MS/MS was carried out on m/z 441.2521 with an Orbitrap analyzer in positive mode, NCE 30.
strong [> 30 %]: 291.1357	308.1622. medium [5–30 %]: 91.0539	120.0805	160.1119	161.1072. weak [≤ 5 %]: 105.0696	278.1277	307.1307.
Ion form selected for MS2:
[M+H]+
Predicted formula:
C25H28N8
Please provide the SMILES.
c1ccc(CN)cc1CNc1ncnc2c(N3CCN(Cc4ccccc4)CC3)ncnc12
